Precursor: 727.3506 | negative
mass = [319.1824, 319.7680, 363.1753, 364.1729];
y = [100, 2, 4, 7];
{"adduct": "[2M-H]-", "formula": "C22H24N2O3", "fragments": "319.1824 C21H23N2O-", "smiles": "COc1cccc(C(C(=O)O)N2CCC(c3c[nH]c4ccccc34)CC2)c1", "instrument": "Bruker timsTOF Pro 2", "collision_energy": "40 eV", "ccs": "272.3"}
